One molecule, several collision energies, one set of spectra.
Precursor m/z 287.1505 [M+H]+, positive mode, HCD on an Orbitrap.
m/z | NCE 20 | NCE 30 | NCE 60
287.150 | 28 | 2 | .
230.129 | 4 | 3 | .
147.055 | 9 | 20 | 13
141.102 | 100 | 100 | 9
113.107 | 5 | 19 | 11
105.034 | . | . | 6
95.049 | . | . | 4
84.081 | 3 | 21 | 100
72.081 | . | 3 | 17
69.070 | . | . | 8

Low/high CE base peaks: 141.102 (C7H13N2O+) / 84.081 (C5H10N+).
Question: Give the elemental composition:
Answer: C15H18N4O2
Question: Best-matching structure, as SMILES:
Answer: CC1(C)CNC(=O)C1NCc1nnc(-c2ccccc2)o1
